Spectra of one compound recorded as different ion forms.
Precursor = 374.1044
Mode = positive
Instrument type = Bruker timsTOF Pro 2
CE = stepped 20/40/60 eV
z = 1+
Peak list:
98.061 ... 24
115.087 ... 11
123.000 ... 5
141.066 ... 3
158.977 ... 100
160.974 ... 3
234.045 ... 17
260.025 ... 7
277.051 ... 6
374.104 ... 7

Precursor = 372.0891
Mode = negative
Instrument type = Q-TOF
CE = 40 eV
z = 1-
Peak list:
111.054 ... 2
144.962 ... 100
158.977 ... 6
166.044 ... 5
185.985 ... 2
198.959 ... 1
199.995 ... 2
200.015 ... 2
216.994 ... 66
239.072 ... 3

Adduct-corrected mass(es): 373.0971 from 374.1044 as [M+H]+, 373.0964 from 372.0891 as [M-H]-.
Question: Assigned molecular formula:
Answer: C16H21Cl2N3O3
Question: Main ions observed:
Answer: from the [M-H]- precursor, 216.994 C8H7Cl2N2O-, 166.044 C9H9ClN-, 158.977 C7H5Cl2-, 144.962 C6H3Cl2-
Question: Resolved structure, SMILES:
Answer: CN1CC(NC(=O)N(CCCO)Cc2ccc(Cl)c(Cl)c2)CC1=O
